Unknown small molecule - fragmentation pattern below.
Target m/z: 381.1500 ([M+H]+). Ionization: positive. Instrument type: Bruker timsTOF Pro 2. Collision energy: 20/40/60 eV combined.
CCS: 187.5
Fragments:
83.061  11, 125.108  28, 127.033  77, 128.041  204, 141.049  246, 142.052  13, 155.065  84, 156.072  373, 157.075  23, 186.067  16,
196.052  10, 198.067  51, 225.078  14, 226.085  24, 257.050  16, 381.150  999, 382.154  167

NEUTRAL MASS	380.1419
PRECURSOR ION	C19H21N6OS+
FRAGMENTS	156.072 C7H12N2S+; 141.049 C6H9N2S+; 128.041 C5H8N2S+
FORMULA	C19H20N6OS
RDBE	13
GROUPS	thioether; benzene ring; imidazole; pyrazole; pyrimidine
SMILES	CC(C)c1cnc(SCc2nc3c(cnn3-c3ccccc3)c(=O)[nH]2)n1C
